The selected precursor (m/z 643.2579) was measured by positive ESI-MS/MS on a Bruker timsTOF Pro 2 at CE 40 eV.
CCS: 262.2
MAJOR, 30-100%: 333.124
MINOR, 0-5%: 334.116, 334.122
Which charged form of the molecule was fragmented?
[2M+Na]+
Formula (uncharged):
C15H22N2O3S
Double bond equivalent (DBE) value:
6
